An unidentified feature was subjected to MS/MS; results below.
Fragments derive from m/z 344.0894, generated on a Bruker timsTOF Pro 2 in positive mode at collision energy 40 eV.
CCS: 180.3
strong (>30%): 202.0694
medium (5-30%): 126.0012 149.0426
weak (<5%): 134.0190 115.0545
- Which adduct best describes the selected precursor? [M+H]+
- What's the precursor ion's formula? C17H18N3OS2+
- Note: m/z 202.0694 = C12H12NS+
- Seeing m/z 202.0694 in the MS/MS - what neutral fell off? C5H6N2OS
- Which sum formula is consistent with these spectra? C17H17N3OS2
- What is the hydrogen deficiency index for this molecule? 11
- Deduced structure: Cc1ncsc1C(=O)NCCc1nc(-c2ccccc2)c(C)s1
